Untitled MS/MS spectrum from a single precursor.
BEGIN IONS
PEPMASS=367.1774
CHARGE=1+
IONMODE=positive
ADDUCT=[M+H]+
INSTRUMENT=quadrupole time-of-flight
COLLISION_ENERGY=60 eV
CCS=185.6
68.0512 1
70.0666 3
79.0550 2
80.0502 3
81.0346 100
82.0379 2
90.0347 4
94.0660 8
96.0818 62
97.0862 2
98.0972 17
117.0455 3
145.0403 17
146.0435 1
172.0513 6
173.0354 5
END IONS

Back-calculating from [M+H]+, 367.1774 - 1.0073 yields a neutral mass of 366.1701 Da.
64 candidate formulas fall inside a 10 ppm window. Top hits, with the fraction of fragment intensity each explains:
C17H23FN4O4 -0.6 ppm, 98%
C13H22N10OS +0.7 ppm, 98%
C18H27N2O4P -2.0 ppm, 98%
C20H22N4O3 +2.5 ppm, 98%
C10H20F2N10O3 +3.6 ppm, 98%
Coverage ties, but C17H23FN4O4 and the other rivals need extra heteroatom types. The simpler C20H22N4O3 is right (+2.5 ppm; RDBE 12).
Fragment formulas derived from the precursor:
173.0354 C9H5N2O2+, loss of C11H18N2O
172.0513 C9H6N3O+, loss of C11H17NO2
145.0403 C8H5N2O+, loss of C12H18N2O2
117.0455 C7H5N2+, loss of C13H18N2O3
98.0972 C6H12N+, loss of C14H11N3O3
96.0818 C6H10N+, loss of C14H13N3O3
94.0660 C6H8N+, loss of C14H15N3O3
90.0347 C6H4N+, loss of C14H19N3O3
81.0346 C5H5O+, loss of C15H18N4O2
Fragment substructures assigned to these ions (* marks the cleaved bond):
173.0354 *C(=O)c1n[nH]c2ccccc2c1=O
145.0403 *c1n[nH]c2ccccc2c1=O
98.0972 *C1CCN(C)CC1
96.0818 *C1CCN(C)CC1
The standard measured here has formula C20H22N4O3 and structure CN1CCC(N(Cc2ccco2)C(=O)c2n[nH]c3ccccc3c2=O)CC1.
